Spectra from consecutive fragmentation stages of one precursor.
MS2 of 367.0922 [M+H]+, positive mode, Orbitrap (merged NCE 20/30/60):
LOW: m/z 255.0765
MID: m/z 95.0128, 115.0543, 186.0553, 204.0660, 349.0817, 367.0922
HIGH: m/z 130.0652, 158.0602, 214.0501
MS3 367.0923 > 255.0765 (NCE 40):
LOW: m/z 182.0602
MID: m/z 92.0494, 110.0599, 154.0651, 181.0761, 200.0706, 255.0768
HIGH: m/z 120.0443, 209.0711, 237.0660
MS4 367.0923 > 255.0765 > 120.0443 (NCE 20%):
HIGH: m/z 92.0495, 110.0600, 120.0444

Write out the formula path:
C19H15N2O6+ -(C5H4O3)-> C14H11N2O3+ -(C7H5NO2)-> C7H6NO+
Formula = C19H14N2O6
Class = Benzene and substituted derivatives / Anilides
Smiles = O=C(Nc1ccc(O)c(C(=O)O)c1)c1cccc(NC(=O)c2ccco2)c1
